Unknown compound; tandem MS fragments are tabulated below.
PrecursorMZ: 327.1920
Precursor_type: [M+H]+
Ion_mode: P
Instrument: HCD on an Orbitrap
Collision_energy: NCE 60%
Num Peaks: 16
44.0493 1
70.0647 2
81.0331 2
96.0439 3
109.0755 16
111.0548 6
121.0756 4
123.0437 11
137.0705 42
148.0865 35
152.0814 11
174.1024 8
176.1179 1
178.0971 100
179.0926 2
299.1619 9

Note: [M+H]+ assumed; M = 327.1920 - 1.0073 = 326.1847 Da.
Searched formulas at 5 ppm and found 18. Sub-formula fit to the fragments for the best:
C16H26N2O5 +1.7 ppm, 34%
C17H22N6O -2.4 ppm, 96%
C9H24ClFN10 -3.3 ppm, 70%
With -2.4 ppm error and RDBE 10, C17H22N6O fits the fragments better than the alternatives.
Can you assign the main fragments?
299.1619 C15H19N6O+, loss of ethylene (C2H4)
178.0971 C9H12N3O+, loss of C8H11N3
174.1024 C10H12N3+, loss of C7H11N3O
152.0814 C7H10N3O+, loss of C10H13N3
148.0865 C8H10N3+, loss of C9H13N3O
137.0705 C7H9N2O+, loss of C10H14N4
121.0756 C7H9N2+, loss of C10H14N4O
111.0548 C5H7N2O+, loss of C12H16N4
Which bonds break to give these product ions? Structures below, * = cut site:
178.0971 *CCN(CC*)c1cc(OC)ncn1
148.0865 *N(*)c1cc(C2CCC2)ncn1
111.0548 *c1cc(OC)ncn1
Pretty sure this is 4-cyclobutyl-6-[4-(6-methoxypyrimidin-4-yl)piperazin-1-yl]pyrimidine, C17H22N6O, SMILES COc1cc(N2CCN(c3cc(C4CCC4)ncn3)CC2)ncn1.
